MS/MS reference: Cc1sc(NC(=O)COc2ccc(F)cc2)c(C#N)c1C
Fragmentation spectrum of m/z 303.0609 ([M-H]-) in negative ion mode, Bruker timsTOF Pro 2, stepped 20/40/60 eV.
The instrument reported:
# large, over 30%
303.0614 [C15H12FN2O2S-] / 111.0258 [C6H4FO-]
# medium, 5 to 30%
150.0261 [C7H6N2S-] / 245.0555 [C13H10FN2S-] / 91.0195 [C6H3O-] / 136.0227 [C7H6NS-] / 152.0174 [C7H6NOS-]
# small, up to 5%
124.0235 / 65.0154
CCS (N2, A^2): 172.5
